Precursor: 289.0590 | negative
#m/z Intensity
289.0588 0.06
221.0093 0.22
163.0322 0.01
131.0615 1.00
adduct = [M-H]-
formula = C13H14N4S2
groups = aniline nitrogen; nitrile; thioether; benzene ring
smiles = Cc1cccc(Nc2nnc(SCCCC#N)s2)c1
instrument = Bruker timsTOF Pro 2
collision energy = 20 eV
ccs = 172.0
